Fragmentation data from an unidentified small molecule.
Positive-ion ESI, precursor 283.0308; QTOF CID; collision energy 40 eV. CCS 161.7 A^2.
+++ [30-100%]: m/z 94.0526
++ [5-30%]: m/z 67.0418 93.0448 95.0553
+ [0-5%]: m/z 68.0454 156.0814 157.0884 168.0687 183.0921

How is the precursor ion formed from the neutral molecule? [M+H]+
Top-ranked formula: C12H11ClN2O2S
Structure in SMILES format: c1(S(=O)(=O)Nc2cccnc2)ccc(C)cc1Cl
